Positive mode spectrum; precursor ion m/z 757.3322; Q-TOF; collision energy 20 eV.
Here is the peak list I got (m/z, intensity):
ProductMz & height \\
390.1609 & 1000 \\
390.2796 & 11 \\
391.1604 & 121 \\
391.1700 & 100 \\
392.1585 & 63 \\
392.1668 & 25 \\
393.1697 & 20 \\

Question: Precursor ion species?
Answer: [2M+Na]+
Question: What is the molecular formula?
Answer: C21H25N3OS
Question: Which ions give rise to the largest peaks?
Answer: 390.1609 C21H25N3NaOS+
